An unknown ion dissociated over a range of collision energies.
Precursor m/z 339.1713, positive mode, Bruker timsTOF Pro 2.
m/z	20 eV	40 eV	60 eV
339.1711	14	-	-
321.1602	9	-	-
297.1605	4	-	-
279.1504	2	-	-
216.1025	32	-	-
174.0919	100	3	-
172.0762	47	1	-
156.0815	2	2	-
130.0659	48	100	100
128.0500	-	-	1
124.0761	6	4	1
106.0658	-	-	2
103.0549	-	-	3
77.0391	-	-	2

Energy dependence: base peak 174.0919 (C11H12NO+) at low CE -> 130.0659 (C9H8N+) at high CE.
Adduct: [M+H]+. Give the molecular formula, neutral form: C20H22N2O3. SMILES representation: CC(=O)N1CC(CCC(=O)Nc2cc(C)ccc2O)c2ccccc21.
